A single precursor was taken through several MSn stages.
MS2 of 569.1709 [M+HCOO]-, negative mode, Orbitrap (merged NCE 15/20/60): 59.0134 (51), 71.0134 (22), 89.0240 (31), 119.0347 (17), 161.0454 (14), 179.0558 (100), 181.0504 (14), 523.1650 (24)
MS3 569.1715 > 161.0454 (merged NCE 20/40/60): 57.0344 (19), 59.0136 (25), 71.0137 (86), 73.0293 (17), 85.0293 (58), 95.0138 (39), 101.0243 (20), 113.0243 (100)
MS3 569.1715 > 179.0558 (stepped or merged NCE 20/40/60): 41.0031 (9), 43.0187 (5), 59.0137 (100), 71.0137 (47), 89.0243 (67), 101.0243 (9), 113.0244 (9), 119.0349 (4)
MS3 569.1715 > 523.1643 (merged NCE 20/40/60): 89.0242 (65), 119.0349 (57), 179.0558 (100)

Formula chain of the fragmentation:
C22H33O17- -(C16H24O12)-> C6H9O5-
C22H33O17- -(C16H22O11)-> C6H11O6-
C22H33O17- -(CH2O2)-> C21H31O15-
Q: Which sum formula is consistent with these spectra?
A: C21H32O15
Q: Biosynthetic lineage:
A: Terpenoids > Monoterpenoids > Iridoids monoterpenoids
Q: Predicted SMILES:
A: OCC1=CC(O)C2(OC3OC(CO)C(O)C(O)C3O)C=COC(OC3OC(CO)C(O)C(O)C3O)C12
Q: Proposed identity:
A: Melittoside
Q: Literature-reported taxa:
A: Rehmannia glutinosa, Volkameria inermis, Plantago subulata, Plantago media, among others
